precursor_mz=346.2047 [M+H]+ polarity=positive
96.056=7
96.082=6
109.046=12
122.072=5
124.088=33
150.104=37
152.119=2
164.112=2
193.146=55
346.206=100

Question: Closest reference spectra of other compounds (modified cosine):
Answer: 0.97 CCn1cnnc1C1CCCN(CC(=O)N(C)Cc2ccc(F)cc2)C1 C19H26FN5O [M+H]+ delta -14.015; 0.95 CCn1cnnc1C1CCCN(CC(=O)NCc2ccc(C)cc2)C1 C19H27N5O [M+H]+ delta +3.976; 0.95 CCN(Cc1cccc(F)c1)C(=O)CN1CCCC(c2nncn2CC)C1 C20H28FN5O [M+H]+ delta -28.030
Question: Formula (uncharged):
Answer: C18H24FN5O
Question: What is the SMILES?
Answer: CCn1cnnc1C1CCCN(CC(=O)NCc2ccc(F)cc2)C1
Question: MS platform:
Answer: Bruker timsTOF Pro 2
Question: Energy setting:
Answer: 20/40/60 eV combined
